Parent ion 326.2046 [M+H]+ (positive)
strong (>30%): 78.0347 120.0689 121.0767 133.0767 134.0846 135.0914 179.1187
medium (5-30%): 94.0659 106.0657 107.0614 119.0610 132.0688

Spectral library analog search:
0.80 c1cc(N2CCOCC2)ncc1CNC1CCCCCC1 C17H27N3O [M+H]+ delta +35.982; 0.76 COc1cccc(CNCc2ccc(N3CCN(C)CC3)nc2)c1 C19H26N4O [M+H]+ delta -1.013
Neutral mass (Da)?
325.1966
Formula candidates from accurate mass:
C14H26F3N3O2 (-1.2 ppm), C17H25F2N3O (+2.3 ppm), C9H24FN9O3 (-4.0 ppm), C10H22F3N9 (+7.1 ppm); 19 CHNOPSFCl formulas within 10 ppm
Provide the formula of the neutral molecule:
C17H25F2N3O
How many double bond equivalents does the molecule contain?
6
Assigned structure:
FC1(F)CCCCCC1NCc1ccc(N2CCOCC2)nc1
MS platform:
Bruker timsTOF Pro 2
Which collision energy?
60 eV
Collision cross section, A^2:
182.1
